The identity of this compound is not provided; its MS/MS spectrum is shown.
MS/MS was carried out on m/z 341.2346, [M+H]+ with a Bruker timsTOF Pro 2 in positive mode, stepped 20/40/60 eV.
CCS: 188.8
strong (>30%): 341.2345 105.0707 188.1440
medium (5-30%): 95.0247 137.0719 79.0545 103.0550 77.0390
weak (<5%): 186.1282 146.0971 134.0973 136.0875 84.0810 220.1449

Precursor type [M+H]+; M(neutral) = 341.2346 - 1.0073 = 340.2273 Da.
20 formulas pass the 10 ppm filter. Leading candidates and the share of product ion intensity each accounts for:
C17H29FN4O2 -0.4 ppm, 98%
C18H33N2O2P -1.9 ppm, 97%
C20H28N4O +3.0 ppm, 100%
C17H32N4OS -6.9 ppm, 98%
C13H25FN10 +7.5 ppm, 90%
Parsimony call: C20H28N4O (+3.0 ppm, RDBE 9) beats C17H29FN4O2, which covers the fragments equally but needs more heteroatom kinds.
So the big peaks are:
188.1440 C13H18N+, loss of C7H11N3O
137.0719 C7H9N2O+, loss of C13H20N2
105.0707 C8H9+, loss of C12H20N4O
95.0247 C4H3N2O+, loss of C16H26N2
79.0545 C6H7+, loss of C14H22N4O
Each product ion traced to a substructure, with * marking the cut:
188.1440 *C1CCN(CCc2ccccc2)CC1
137.0719 *C(=O)c1ccn(C(C)C)n1
105.0707 *CCc1ccccc1
95.0247 *C(=O)c1ccn(*)n1
It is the C20H28N4O compound drawn as CC(C)n1ccc(C(=O)NC2CCN(CCc3ccccc3)CC2)n1.
